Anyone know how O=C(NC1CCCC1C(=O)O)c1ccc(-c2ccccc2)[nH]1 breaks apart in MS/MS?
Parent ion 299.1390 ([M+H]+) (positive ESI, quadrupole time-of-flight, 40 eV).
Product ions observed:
ions <- data.frame(mz = c(95.0496, 112.0764, 115.0548, 142.0654, 144.0819, 170.0605),
  intensity = c(41, 92, 355, 83, 21, 999))
